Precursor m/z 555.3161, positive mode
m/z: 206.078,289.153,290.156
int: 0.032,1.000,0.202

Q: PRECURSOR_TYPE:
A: [2M+Na]+
Q: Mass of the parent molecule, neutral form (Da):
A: 266.1630
Q: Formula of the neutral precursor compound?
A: C14H22N2O3
Q: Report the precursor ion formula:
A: C28H44N4NaO6+
Q: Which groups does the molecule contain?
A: amide, lactam, methoxy, alkyne
Q: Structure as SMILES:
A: CC#CCN(C)C(=O)CN1CCCCC(OC)C1=O
Q: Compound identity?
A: N-(but-2-yn-1-yl)-2-(3-methoxy-2-oxoazepan-1-yl)-N-methylacetamide
Q: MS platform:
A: Bruker timsTOF Pro 2
Q: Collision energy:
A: 60 eV
Q: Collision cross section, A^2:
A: 235.2
